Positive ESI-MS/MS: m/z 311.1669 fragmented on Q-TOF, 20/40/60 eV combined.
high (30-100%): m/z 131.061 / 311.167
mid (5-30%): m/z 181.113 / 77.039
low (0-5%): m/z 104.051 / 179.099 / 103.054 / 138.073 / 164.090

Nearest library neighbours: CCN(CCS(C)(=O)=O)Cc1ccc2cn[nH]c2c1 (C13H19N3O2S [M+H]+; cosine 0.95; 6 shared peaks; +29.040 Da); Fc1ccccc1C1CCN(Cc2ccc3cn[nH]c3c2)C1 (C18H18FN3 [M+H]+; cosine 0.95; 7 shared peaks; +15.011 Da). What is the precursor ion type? [M+H]+. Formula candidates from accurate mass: C18H19FN4 (+0.8 ppm), C11H27N4O2PS (+1.3 ppm), C10H23FN6O2S (+2.9 ppm), C10H18N10O2 (-5.8 ppm); 27 CHNOPSFCl formulas within 10 ppm. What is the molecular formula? C18H19FN4. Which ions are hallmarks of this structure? 77.039 = phenyl. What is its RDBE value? 11. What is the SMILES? Fc1cccc(C2CNCCN2Cc2ccc3cn[nH]c3c2)c1.
